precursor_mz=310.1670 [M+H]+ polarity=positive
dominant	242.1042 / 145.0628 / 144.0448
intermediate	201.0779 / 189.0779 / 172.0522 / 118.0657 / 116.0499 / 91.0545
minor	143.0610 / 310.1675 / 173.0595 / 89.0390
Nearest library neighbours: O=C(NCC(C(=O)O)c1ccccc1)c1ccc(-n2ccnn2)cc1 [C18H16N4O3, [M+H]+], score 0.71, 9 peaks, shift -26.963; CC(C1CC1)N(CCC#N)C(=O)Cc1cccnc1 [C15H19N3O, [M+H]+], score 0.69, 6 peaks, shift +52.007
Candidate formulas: C17H19N5O (+2.5 ppm), C13H27NO5S (-4.1 ppm), C16H23NO5 (+6.8 ppm), C15H29Cl2NO (-9.4 ppm); 21 CHNOPSFCl formulas within 10 ppm
Neutral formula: C17H19N5O
Write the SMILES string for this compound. n1(-c2ccc(C(=O)N(CCC#N)C(C)C3CC3)cc2)ccnn1
Name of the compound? N-(2-cyanoethyl)-N-(1-cyclopropylethyl)-4-(1H-1,2,3-triazol-1-yl)benzamide
Which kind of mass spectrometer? Bruker timsTOF Pro 2
Energy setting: 40 eV
CCS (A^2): 182.9
